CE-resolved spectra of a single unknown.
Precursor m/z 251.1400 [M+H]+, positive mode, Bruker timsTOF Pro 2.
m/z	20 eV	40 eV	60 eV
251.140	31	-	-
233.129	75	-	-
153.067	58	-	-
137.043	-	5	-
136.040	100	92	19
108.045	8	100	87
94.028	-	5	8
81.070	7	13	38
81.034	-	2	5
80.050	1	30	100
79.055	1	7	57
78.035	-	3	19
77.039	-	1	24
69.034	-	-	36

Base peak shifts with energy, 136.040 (C7H6NO2+) first, then 80.050 (C5H6N+) at the top of the ramp.
Fragment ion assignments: 233.129 C13H17N2O2+; 153.067 C7H9N2O2+; 136.040 C7H6NO2+; 108.045 C6H6NO+; 81.070 C6H9+; 80.050 C5H6N+; 79.055 C6H7+; 78.035 C5H4N+
Based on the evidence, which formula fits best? C13H18N2O3
Deduced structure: O=C(NC1CCCCC1O)c1ncoc1C1CC1
